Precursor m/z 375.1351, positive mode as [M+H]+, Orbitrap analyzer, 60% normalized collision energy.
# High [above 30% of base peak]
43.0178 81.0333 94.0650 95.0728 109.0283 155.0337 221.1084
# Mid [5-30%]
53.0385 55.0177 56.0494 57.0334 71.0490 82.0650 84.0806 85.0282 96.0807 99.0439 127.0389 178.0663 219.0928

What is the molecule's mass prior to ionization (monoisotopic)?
374.1278
Precursor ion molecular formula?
C19H20FN2O5+
Give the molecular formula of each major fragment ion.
221.1084 C12H14FN2O+, 155.0337 C7H7O4+, 109.0283 C6H5O2+, 95.0728 C6H9N+, 94.0650 C6H8N+
m/z 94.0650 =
C6H8N+
If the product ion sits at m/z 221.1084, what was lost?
C7H6O4
Any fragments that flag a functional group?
84.0806 = tetrahydropyridinium (piperidine type)
Identify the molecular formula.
C19H19FN2O5
What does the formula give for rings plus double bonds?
11
Functional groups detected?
phenol; alcohol; tertiary amine; benzene ring; piperidine; aryl fluoride
Best-matching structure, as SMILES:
O=c1cc(CO)oc(CN2CCC(c3noc4cc(F)ccc34)CC2)c1O
